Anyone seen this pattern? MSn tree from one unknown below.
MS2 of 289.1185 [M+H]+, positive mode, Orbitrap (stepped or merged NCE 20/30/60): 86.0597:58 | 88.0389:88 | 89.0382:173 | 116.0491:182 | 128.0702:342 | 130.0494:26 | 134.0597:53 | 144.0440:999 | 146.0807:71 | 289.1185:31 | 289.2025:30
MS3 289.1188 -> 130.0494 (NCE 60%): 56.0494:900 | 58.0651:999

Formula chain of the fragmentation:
C15H17N2O4+ -(C10H9NO)-> C5H8NO3+
Formula: C15H16N2O4. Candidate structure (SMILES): O=C(O)CC1CN(C(=O)c2cc3ccccc3[nH]2)CCO1.
